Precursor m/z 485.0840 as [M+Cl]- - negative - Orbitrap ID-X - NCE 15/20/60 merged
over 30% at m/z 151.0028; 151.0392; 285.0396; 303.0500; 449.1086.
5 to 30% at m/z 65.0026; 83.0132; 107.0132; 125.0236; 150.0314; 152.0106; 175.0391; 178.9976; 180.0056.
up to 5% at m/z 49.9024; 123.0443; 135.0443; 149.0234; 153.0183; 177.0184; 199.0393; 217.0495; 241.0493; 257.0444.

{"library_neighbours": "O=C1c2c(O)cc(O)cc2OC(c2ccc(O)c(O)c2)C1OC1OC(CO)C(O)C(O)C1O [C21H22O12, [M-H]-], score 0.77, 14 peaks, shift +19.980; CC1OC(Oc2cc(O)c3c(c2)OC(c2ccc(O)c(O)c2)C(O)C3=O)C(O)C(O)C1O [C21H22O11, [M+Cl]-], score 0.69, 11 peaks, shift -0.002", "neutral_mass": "450.1162", "formula": "C21H22O11", "class": "Flavonoid glycosides", "np_class": "Shikimates and Phenylpropanoids > Flavonoids", "smiles": "CC1OC(OC2C(=O)c3c(O)cc(O)cc3OC2c2ccc(O)c(O)c2)C(O)C(O)C1O", "reported_from": "Smilax glabra, Vitis vinifera, Hypericum perforatum, Engelhardia roxburghiana, among others"}
